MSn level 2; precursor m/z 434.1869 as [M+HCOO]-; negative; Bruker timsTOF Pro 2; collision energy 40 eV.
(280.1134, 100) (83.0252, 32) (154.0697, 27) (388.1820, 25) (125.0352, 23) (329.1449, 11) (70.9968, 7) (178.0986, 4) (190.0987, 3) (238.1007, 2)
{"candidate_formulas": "C13H26F3N5O5 (+0.2 ppm), C19H27N5O2S (+0.4 ppm), C18H32ClN3O2S (-4.3 ppm), C18H28FNO7 (+9.5 ppm); 78 CHNOPSFCl formulas within 10 ppm", "formula": "C19H27N5O2S", "fragments": "388.1820 C19H26N5O2S-, 329.1449 C17H21N4OS-, 280.1134 C13H18N3O2S-, 154.0697 C8H12NS-, 125.0352 C5H5N2O2-", "smiles": "CC(=O)NC1CN(C(=O)c2sc(C(C)(C)C)nc2C)CC1c1ccnn1C"}
